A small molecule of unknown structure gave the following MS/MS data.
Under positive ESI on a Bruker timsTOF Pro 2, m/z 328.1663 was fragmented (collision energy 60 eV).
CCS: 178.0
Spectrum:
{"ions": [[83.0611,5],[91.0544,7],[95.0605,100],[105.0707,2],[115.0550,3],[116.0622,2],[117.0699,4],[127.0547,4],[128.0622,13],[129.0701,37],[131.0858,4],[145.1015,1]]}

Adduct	[M+H]+
Formula	C18H21N3O3
Groups	carboxylic acid; amide; benzene ring; pyrazole
Smiles	Cn1nccc1C(NC(=O)CC1CCc2ccccc2C1)C(=O)O
